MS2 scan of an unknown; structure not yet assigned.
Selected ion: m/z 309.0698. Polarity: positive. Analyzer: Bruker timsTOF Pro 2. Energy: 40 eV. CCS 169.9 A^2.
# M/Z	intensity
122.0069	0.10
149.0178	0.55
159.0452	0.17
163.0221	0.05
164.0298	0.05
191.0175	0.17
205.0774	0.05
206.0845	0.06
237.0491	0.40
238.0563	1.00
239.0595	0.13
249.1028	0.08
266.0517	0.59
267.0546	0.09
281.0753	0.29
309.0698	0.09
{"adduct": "[M+H]+", "formula": "C17H12N2O2S", "smiles": "COc1cccc(C=c2sc3nc4ccccc4n3c2=O)c1", "name": "4-[(3-methoxyphenyl)methylidene]-5-thia-2,7-diazatricyclo[6.4.0.0,2,6]dodeca-1(12),6,8,10-tetraen-3-one"}
